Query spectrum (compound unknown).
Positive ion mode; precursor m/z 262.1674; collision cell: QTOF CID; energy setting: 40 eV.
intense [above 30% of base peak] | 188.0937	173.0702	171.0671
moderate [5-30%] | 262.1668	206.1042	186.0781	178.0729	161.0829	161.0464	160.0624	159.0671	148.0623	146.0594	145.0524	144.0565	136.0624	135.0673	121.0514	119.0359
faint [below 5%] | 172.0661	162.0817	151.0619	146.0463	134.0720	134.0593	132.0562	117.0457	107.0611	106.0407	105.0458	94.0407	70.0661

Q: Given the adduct [M+H]+, what is the neutral mass? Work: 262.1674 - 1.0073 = 261.1601 Da.
My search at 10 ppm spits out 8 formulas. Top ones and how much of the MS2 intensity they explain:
C10H20FN5O2 +0.1 ppm, 5%
C13H19N5O +4.5 ppm, 88%
C13H27NS2 +6.2 ppm, 12%
C8H19F4N5 +9.4 ppm, 58%
C12H23NO5 +9.6 ppm, 63%
The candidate C13H19N5O wins on explained fragment intensity; error +4.5 ppm, RDBE 7.
Going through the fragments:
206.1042 C9H12N5O+, loss of butene (C4H8)
188.0937 C9H10N5+, loss of C4H10O
171.0671 C9H7N4+, loss of C4H13NO
161.0829 C8H9N4+, loss of C5H11NO
161.0464 C7H5N4O+, loss of C6H15N
159.0671 C8H7N4+, loss of C5H13NO
148.0623 C6H6N5+, loss of C7H14O
121.0514 C5H5N4+, loss of C8H15NO
119.0359 C5H3N4+, loss of C8H17NO
Possible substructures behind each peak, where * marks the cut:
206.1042 *OC1CCN(c2ncnc3nc[nH]c23)C1
188.0937 *C1CCN(c2ncnc3nc[nH]c23)C1
121.0514 *c1ncnc2nc[nH]c12
119.0359 *c1ncnc2nc[nH]c12
Answer: C13H19N5O, CC(C)COC1CCN(c2ncnc3nc[nH]c23)C1
